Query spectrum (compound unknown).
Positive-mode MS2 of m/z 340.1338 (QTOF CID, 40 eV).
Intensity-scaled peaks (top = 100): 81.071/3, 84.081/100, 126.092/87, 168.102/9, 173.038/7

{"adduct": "[M+H]+", "formula": "C15H21N3O4S", "groups": "ester, amide, methoxy, piperidine, thiazole", "smiles": "COC(=O)c1sc(NC(=O)CC2CCCCN2C(C)=O)nc1C"}
